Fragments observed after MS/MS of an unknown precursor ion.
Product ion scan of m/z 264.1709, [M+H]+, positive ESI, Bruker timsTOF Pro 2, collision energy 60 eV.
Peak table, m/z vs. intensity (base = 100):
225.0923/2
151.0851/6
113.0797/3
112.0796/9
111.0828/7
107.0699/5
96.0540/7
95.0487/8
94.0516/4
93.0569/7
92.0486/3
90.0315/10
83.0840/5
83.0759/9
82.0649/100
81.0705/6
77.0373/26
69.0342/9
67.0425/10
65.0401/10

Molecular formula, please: C14H21N3O2
Suggested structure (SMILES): CCCC1(C(=O)N(C)Cc2noc(C3CC3)n2)CC1
